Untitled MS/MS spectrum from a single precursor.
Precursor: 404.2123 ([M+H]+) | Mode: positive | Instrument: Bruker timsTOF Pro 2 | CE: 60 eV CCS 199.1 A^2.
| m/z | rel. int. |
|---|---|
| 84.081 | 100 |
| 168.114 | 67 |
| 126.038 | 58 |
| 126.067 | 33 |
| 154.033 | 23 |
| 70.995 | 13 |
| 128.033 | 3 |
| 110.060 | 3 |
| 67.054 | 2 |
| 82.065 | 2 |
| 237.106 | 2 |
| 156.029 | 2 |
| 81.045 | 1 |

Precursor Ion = C20H30N5O2S+
Fragments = 168.114 C8H14N3O+, 154.033 C7H8NOS+, 126.067 C5H8N3O+, 126.038 C6H8NS+, 110.060 C6H8NO+, 84.081 C5H10N+
Formula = C20H29N5O2S
Groups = amide; aniline nitrogen; piperidine; thiazole
Smiles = CCc1nc(CC(=O)N2CCCC(n3ncc(N(C)C(C)C)cc3=O)C2)cs1
